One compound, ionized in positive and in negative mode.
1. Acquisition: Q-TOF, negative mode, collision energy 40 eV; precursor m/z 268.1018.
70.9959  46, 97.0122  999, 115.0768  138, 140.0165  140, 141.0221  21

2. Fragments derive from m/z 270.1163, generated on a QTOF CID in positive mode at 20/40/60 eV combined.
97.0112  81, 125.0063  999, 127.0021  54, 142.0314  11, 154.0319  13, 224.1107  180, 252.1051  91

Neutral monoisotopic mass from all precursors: 269.1091 from 268.1018 as [M-H]-; 269.1090 from 270.1163 as [M+H]+.
formula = C13H19NO3S
fragments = from the [M-H]- precursor, 140.0165 C6H6NOS-; 115.0768 C6H11O2-; 97.0122 C5H5S-
smiles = CCC(CC)(CNC(=O)c1sccc1C)C(=O)O
name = 2-ethyl-2-{[(3-methylthiophen-2-yl)formamido]methyl}butanoic acid
